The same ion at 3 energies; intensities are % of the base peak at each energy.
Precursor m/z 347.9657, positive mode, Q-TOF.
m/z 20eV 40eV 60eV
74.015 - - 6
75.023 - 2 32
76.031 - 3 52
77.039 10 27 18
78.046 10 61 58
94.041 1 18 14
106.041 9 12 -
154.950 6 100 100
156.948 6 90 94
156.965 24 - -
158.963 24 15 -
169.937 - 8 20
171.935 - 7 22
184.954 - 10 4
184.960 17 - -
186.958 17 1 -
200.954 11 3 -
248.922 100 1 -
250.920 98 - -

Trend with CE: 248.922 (C7H6BrO3S+) dominant early, 154.950 (C6H4Br+) dominant late.
Question: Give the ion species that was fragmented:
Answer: [M+H]+
Question: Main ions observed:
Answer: 248.922 C7H6BrO3S+; 184.960 C7H6BrO+; 156.965 C6H6Br+; 154.950 C6H4Br+; 78.046 C6H6+; 77.039 C6H5+; 76.031 C6H4+; 75.023 C6H3+
Question: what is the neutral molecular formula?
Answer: C10H10BrN3O4S
Question: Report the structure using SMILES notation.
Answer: COc1ccc(Br)cc1S(=O)(=O)Nc1noc(C)n1
